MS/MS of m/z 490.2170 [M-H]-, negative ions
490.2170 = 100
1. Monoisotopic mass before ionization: 491.2243
2. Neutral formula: C28H33N3O3S
3. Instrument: Orbitrap ID-X
4. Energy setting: NCE 20
